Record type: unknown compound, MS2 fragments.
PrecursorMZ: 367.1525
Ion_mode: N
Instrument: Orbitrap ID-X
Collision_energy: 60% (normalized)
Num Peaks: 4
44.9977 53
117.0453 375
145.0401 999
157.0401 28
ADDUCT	[M-H]-
FORMULA	C18H20N6O3
GROUPS	amide, alcohol, aniline nitrogen, benzene ring, piperazine, imidazole, pyrimidine
SMILES	O=C(C(O)C(O)c1nc2ccccc2[nH]1)N1CCN(c2ncccn2)CC1
